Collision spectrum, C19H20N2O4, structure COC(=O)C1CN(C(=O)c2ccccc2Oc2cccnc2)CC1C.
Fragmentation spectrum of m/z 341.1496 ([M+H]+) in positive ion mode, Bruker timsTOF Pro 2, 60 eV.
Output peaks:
198.0556 <100> (C12H8NO2+)
115.0550 <91>
170.0610 <64> (C11H8NO+)
142.0661 <43> (C10H8N+)
141.0584 <10> (C10H7N+)
78.0350 <5> (C5H4N+)
121.0291 <4> (C7H5O2+)
77.0397 <3> (C6H5+)
140.0499 <3> (C10H6N+)
169.0523 <2> (C11H7NO+)
89.0393 <2> (C7H5+)
